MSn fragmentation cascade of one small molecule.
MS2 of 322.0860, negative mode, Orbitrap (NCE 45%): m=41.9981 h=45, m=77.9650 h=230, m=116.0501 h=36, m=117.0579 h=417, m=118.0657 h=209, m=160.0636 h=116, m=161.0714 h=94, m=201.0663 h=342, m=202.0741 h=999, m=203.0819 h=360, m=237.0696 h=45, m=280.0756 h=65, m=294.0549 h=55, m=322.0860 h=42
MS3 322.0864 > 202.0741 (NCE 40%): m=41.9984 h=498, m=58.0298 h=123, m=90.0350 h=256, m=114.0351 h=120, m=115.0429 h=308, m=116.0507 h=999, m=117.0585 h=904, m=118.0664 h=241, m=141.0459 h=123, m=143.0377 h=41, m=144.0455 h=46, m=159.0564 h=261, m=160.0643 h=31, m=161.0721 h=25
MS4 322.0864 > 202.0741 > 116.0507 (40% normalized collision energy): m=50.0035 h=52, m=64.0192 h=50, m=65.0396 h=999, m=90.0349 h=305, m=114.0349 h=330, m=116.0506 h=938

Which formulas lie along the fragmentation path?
C14H16N3O4S- -(C3H6NO2S)-> C11H10N2O2- -(C3H4NO2)-> C8H6N-
{"adduct": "[M-H]-", "formula": "C14H17N3O4S", "smiles": "O=C1CC(c2ccc(NS(=O)(=O)N3CCC3)cc2)CC(=O)N1"}
